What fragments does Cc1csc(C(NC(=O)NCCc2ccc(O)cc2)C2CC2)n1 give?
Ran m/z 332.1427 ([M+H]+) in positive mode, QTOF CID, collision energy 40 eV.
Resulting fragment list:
strong (>30%): 150.038 152.054
medium (5-30%): 137.030 154.050
weak (<5%): 112.022 119.074 121.065
